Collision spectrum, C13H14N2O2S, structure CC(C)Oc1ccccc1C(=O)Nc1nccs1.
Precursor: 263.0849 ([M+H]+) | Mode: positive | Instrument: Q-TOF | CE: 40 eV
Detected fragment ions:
m/z (Th)	rel. int.	ion
121.029	100	C7H5O2+
93.034	13	C6H5O+
101.017	12	C3H5N2S+
145.065	5	C10H9O+
65.039	2	C5H5+
CCS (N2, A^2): 154.1
